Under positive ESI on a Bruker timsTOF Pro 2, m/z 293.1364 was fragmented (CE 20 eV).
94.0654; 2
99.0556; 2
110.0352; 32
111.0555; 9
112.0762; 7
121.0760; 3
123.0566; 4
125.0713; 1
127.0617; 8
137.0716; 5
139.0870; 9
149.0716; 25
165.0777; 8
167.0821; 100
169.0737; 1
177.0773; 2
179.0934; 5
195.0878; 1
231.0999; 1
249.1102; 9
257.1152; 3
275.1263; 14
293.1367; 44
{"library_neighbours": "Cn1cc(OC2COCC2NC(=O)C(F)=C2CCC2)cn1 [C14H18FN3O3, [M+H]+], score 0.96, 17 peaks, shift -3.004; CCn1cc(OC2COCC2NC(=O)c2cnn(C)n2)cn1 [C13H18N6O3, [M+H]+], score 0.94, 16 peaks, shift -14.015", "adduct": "[M+H]+", "neutral_mass": "292.1284", "candidate_formulas": "C14H19F3O3 (+1.7 ppm), C12H16N6O3 (+2.5 ppm), C12H24N2O2S2 (+4.1 ppm), C9H20ClF3N4O (+4.6 ppm), C11H20N2O7 (+7.1 ppm); 27 CHNOPSFCl formulas within 10 ppm", "formula": "C12H16N6O3", "precursor_ion": "C12H17N6O3+", "fragments": "167.0821 C8H11N2O2+; 149.0716 C8H9N2O+; 110.0352 C4H4N3O+", "rdbe": "8", "smiles": "Cn1cc(OC2COCC2NC(=O)c2cnn(C)n2)cn1"}
